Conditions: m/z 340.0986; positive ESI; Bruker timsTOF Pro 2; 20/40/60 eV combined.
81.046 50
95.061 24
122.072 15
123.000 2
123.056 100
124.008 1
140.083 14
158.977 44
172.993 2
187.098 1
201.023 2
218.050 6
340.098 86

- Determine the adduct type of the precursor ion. [M+H]+
- What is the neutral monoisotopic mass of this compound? 339.0905
- Which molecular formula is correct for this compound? C16H19Cl2N3O
- Elucidated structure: CC(C)(Cc1ccc(Cl)cc1Cl)NC(=O)CCc1c[nH]cn1
